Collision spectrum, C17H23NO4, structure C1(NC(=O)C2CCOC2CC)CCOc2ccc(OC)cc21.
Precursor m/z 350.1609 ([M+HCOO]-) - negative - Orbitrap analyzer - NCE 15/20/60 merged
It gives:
44.9977 (100), 135.0320 (8), 261.1001 (6, C14H15NO4-), 304.1557 (26, C17H22NO4-)
